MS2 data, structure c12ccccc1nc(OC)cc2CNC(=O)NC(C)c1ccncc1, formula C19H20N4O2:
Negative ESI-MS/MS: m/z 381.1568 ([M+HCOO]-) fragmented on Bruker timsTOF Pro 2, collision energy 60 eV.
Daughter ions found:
(187.0874,9) (171.0563,100) (158.0615,27) (145.0525,8) (144.0456,5) (143.0376,42) (78.0342,6)
CCS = 266.6
